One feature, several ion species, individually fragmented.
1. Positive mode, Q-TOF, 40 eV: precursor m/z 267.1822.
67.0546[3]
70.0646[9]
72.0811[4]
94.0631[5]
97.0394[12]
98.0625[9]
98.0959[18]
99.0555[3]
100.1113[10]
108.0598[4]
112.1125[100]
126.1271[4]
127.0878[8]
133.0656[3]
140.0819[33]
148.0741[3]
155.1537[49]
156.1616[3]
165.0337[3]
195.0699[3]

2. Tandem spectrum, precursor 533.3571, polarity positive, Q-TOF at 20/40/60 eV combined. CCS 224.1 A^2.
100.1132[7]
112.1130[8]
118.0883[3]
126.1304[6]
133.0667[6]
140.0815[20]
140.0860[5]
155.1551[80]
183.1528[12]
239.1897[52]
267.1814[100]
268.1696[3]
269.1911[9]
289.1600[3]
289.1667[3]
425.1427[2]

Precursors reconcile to 266.1749 from 267.1822 as [M+H]+, 266.1749 from 533.3571 as [2M+H]+.
Which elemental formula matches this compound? C13H22N4O2. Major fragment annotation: from the [2M+H]+ precursor, 239.1897 C12H23N4O+, 183.1528 C10H19N2O+, 155.1551 C9H19N2+, 112.1130 C7H14N+, 100.1132 C6H14N+. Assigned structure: Cc1nnc(CN2CCCNC(=O)C2CC(C)C)o1. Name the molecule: 4-[(5-methyl-1,3,4-oxadiazol-2-yl)methyl]-3-(2-methylpropyl)-1,4-diazepan-2-one.
